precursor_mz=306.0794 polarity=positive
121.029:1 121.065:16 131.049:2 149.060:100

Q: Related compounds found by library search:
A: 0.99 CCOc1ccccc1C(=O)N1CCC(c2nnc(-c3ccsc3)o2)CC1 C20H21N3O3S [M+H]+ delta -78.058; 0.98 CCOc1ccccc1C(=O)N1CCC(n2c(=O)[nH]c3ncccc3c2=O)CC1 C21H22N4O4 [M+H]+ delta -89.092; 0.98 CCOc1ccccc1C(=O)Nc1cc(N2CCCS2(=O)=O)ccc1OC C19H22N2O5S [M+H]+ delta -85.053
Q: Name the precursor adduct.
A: [M+H]+
Q: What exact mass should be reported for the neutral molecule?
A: 305.0722
Q: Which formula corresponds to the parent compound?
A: C15H15NO4S
Q: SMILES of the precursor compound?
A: CCOc1ccccc1C(=O)Nc1ccsc1C(=O)OC
Q: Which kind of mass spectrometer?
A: Orbitrap ID-X
Q: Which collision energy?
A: NCE 20
